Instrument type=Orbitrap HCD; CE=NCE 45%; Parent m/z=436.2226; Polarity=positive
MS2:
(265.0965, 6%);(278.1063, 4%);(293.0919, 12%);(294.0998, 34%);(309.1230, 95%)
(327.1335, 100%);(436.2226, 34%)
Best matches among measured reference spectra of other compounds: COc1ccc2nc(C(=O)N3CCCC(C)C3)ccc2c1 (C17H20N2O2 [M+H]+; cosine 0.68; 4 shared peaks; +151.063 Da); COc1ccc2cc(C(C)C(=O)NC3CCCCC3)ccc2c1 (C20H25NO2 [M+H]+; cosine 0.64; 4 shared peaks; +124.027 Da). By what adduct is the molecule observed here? [M+H]+. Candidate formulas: C25H29N3O4 (-1.1 ppm), C16H28F3N9S (+2.9 ppm), C15H30ClF4N7O (+3.8 ppm), C28H28F3N (-4.7 ppm); 55 CHNOPSFCl formulas within 5 ppm. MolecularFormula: C25H29N3O4. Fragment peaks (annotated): 309.1230 C18H17N2O3+, 294.0998 C17H14N2O3+, 293.0919 C17H13N2O3+, 265.0965 C16H13N2O2+. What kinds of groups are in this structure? amide; methoxy; aniline nitrogen; benzene ring; pyridine; piperidine. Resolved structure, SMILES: C1CCN(C(=O)c2cc(Nc3ccc(OC)cc3)c3cc(OC)c(OC)cc3n2)CC1C. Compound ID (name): 6,7-DIMETHOXY-N-(4-METHOXYPHENYL)-2-(3-METHYLPIPERIDINE-1-CARBONYL)QUINOLIN-4-AMINE.
